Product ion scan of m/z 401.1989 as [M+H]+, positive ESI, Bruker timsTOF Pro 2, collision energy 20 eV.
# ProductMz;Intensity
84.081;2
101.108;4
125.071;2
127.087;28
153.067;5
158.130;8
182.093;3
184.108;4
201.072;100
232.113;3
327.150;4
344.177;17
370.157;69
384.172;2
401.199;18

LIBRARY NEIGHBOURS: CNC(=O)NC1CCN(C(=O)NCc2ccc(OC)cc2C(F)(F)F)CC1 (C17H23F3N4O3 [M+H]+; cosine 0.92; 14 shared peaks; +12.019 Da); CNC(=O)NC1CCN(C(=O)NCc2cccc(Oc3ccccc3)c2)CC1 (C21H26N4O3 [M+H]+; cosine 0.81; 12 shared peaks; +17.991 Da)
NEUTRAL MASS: 400.1911
FORMULA: C21H25FN4O3
FRAGMENTS: 370.157 C20H21FN3O3+; 344.177 C19H23FN3O2+; 201.072 C13H10FO+; 158.130 C7H16N3O+; 127.087 C6H11N2O+
NEUTRAL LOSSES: CH5N (methylamine) to 370.157
DIAGNOSTIC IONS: 84.081 = tetrahydropyridinium (piperidine type)
SMILES: CNC(=O)NC1CCN(C(=O)NCc2ccccc2Oc2cccc(F)c2)CC1
